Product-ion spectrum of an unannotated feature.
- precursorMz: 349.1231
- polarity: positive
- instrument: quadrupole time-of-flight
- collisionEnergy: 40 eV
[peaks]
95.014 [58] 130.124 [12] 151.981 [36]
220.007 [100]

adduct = [M+H]+
precursor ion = C17H21N2O4S+
fragments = 220.007 C10H6NO3S+; 151.981 C6H2NO2S+; 130.124 C7H16NO+; 95.014 C5H3O2+
formula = C17H20N2O4S
groups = amide, furan, thiophene
smiles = O=C(c1ccsc1NC(=O)c1ccco1)N(CC)CC1CCOC1
name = N-(3-{ethyl[(oxolan-3-yl)methyl]carbamoyl}thiophen-2-yl)furan-2-carboxamide
